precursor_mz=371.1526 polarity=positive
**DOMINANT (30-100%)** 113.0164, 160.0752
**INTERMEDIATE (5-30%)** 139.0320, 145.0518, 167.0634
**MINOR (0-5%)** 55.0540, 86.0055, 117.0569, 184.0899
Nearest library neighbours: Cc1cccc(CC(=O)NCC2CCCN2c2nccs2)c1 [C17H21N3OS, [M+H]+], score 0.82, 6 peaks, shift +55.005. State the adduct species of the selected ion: [M+H]+. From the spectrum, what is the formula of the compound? C19H22N4O2S. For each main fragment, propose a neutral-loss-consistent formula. 167.0634 C8H11N2S+, 160.0752 C10H10NO+, 139.0320 C6H7N2S+, 117.0569 C8H7N+, 113.0164 C4H5N2S+. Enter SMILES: COc1ccc2[nH]cc(CC(=O)NC3CCN(c4nccs4)CC3)c2c1. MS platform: Orbitrap ID-X. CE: NCE 60%.
